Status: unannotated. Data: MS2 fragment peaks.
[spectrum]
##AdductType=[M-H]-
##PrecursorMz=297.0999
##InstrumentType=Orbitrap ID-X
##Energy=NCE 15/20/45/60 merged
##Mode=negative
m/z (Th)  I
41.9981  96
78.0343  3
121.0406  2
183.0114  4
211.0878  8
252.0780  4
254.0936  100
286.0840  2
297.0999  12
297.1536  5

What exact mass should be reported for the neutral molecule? 298.1066. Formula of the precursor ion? C15H13N4O3-. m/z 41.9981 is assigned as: CNO-. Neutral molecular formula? C15H14N4O3. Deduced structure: NC(=O)c1cccc(C(=O)NC(C(N)=O)c2ccccc2)n1.
